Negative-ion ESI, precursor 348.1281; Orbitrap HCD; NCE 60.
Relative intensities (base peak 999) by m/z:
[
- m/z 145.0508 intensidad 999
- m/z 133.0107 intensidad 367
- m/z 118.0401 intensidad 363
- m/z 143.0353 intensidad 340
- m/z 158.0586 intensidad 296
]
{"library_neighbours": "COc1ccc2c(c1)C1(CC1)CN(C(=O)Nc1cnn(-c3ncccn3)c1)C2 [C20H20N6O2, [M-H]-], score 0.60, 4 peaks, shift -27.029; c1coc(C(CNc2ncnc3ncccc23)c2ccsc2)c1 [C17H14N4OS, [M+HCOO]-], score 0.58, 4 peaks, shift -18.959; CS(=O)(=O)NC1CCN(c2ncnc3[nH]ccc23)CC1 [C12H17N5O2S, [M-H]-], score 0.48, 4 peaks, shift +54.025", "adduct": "[M-H]-", "candidate_formulas": "C10H23Cl2F2N7 (-1.8 ppm), C19H19N5S (-2.1 ppm), C15H22ClF2N3O2 (-4.3 ppm); 30 CHNOPSFCl formulas within 5 ppm", "formula": "C19H19N5S", "rdbe": "13", "smiles": "CN(C)C(CNc1ncnc2cnccc12)c1csc2ccccc12"}
